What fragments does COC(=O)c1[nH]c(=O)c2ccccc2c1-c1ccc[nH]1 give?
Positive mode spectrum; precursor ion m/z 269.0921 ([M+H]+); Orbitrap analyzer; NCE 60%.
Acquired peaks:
```
154.065,76
166.065,10
170.024,9 (C10H4NO2+)
181.076,100 (C12H9N2+)
192.068,13 (C13H8N2+)
193.076,27 (C13H9N2+)
209.071,24 (C13H9N2O+)
237.066,45 (C14H9N2O2+)
```
